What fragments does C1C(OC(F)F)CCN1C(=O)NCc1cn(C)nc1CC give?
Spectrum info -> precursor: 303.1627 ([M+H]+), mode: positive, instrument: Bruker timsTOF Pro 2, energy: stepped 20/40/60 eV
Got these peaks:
|Mass|rel_int (%)|ion|
|:-:|:-:|:-:|
|95.0612|8||
|109.0767|7||
|111.0924|58|C6H11N2+|
|116.0513|4|C5H7FNO+|
|123.0925|86||
|164.0524|12|C6H8F2NO2+|
|166.0983|87||
|303.1632|100|C13H21F2N4O2+|
Ion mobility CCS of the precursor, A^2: 171.1
